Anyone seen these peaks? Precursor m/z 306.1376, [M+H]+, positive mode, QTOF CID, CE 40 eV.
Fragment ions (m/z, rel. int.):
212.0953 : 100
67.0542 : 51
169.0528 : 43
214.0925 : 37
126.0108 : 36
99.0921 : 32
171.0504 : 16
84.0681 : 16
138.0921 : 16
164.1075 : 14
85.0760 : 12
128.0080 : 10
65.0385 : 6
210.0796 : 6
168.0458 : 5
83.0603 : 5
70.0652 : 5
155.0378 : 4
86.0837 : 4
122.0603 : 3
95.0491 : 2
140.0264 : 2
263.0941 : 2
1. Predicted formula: C16H20ClN3O
2. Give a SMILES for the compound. c1(CN2CCN(C(=O)C3CC=CC3)CC2)ccc(Cl)cn1
